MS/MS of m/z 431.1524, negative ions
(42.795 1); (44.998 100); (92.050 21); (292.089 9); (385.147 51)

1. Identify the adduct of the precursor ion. [M+HCOO]-
2. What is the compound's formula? C23H19FN4O
3. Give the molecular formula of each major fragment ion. 385.147 C23H18FN4O-, 292.089 C17H11FN3O-, 92.050 C6H6N-
4. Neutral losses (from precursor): CH2O2 (formic acid from the adduct) to 385.147
5. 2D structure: O=C(Cc1cccnc1)NCc1cn(-c2ccccc2)nc1-c1ccc(F)cc1
6. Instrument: Orbitrap ID-X
7. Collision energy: 20% (normalized)
